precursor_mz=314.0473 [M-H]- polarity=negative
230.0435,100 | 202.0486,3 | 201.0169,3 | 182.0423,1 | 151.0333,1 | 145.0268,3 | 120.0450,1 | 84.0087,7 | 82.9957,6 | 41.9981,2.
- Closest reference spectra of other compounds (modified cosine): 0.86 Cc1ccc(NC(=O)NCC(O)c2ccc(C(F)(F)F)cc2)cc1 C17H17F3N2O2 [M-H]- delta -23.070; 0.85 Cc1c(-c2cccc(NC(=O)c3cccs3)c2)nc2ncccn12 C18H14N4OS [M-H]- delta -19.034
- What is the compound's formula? C14H12F3NO2S
- Annotated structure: O=C(NCC(O)c1cccs1)c1cccc(C(F)(F)F)c1
- Which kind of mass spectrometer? Orbitrap ID-X
- Collision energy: NCE 30%
